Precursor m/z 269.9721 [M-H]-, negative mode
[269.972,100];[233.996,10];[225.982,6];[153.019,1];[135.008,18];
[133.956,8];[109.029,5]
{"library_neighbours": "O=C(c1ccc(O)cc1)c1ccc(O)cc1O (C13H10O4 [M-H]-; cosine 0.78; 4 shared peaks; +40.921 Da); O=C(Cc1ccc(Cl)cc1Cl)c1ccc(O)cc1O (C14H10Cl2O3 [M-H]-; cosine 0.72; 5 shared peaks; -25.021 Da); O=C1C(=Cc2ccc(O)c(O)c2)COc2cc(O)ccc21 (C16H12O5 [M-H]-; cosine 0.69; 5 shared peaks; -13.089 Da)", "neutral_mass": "270.9803", "formula": "C11H7Cl2NO3", "precursor_ion": "C11H6Cl2NO3-", "fragments": "233.996 C11H5ClNO3-; 225.982 C10H6Cl2NO-; 135.008 C7H3O3-; 133.956 C4H2Cl2N-; 109.029 C6H5O2-", "class": "Organooxygen compounds", "np_class": "Alkaloids; Proline alkaloids", "smiles": "c1(Cl)[nH]c(C(=O)c2c(O)cccc2O)cc1Cl", "name": "Pyoluteorin", "main_family": "Pseudomonadaceae", "instrument": "Orbitrap ID-X", "collision_energy": "NCE 20%"}
